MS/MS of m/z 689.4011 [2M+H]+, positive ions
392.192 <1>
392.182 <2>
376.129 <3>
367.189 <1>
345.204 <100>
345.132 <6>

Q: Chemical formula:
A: C17H24N6O2
Q: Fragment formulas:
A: 345.204 C17H25N6O2+
Q: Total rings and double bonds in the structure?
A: 9
Q: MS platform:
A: Bruker timsTOF Pro 2
Q: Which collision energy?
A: 20 eV
Q: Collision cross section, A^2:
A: 255.3
